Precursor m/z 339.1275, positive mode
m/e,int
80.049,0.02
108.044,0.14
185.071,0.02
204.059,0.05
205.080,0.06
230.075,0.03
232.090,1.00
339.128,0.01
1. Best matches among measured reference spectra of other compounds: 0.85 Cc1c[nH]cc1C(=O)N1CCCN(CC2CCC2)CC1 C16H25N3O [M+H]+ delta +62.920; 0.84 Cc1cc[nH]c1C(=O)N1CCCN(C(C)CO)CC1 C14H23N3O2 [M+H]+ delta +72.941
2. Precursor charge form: [M+H]+
3. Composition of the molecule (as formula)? C18H18N4OS
4. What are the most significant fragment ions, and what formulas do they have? 232.090 C12H14N3S+; 230.075 C12H12N3S+; 204.059 C10H10N3S+; 108.044 C6H6NO+
5. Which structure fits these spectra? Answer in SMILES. c1cnc2c(c1)CN(c1ncnc3sc4c(c13)CCCC4)CCO2
6. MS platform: Orbitrap ID-X
7. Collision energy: NCE 45
